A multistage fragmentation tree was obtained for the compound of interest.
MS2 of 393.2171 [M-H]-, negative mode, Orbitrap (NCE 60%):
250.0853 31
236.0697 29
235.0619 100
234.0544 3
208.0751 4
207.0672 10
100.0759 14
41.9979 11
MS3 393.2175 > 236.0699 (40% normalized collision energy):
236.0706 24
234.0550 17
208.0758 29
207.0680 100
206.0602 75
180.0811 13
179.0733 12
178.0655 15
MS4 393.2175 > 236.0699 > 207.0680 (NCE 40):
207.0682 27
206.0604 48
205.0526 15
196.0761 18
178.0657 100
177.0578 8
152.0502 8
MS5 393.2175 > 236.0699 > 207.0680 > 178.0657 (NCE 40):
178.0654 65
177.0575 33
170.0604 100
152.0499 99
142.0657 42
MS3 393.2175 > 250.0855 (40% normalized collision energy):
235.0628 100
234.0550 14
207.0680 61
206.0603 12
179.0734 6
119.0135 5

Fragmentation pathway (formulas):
C24H29N2O3- -(C8H17NO)-> C16H12NO2-
Question: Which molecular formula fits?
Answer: C24H30N2O3
Question: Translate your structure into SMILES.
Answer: CCOc1ccc(C(CNC(=O)CC(C)C)c2c[nH]c3ccccc23)cc1OC
